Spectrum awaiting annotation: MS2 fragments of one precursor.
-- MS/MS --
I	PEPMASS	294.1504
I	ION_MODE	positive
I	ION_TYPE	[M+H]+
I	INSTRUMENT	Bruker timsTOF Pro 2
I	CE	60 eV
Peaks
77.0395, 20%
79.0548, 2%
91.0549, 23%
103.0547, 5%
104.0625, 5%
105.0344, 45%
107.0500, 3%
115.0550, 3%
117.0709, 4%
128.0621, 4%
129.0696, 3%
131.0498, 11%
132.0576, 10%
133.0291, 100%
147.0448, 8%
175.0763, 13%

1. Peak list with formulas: 131.0498 C6H8FO2+; 104.0625 C8H8+; 103.0547 C8H7+; 91.0549 C4H8FO+; 77.0395 C3H6FO+
2. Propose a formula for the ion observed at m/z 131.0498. C6H8FO2+
3. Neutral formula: C16H20FNO3
4. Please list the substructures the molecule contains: amide; alcohol; benzene ring; pyrrolidine
5. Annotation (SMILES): CC1(C)COc2c(C(=O)N3CCC(F)(CO)C3)cccc21
